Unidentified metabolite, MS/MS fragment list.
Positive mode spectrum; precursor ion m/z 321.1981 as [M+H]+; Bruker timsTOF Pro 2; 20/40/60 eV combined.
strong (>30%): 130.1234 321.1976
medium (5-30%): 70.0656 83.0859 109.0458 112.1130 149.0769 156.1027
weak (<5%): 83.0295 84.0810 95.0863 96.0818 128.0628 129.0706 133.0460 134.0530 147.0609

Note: [M+H]+ assumed; M = 321.1981 - 1.0073 = 320.1908 Da.
Candidates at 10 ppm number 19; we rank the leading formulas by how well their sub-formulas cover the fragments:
C18H25FN2O2 +2.6 ppm, 100%
C11H22F2N8O +7.4 ppm, 93%
C11H25FN8S +0.4 ppm, 91%
C13H23F3N6 -8.8 ppm, 89%
C13H28N4O3S +8.2 ppm, 86%
C18H25FN2O2 (+2.6 ppm, RDBE 7) gives the best fit to the product ions.
How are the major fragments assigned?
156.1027 C8H14NO2+, loss of C10H12FN
149.0769 C10H10F+, loss of C8H16N2O2
130.1234 C7H16NO+, loss of C11H10FNO
112.1130 C7H14N+, loss of C11H12FNO2
109.0458 C7H6F+, loss of C11H20N2O2; fluorobenzyl
Structural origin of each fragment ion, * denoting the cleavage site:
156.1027 *C(=O)N1CCC(C)(CO)CC1
149.0769 *C1CC(c2ccc(F)cc2)C1
130.1234 *N1CCC(C)(CO)CC1
112.1130 *CC1(C)CCN(*)CC1
The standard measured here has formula C18H25FN2O2 and structure CC1(CO)CCN(C(=O)NC2CC(c3ccc(F)cc3)C2)CC1.
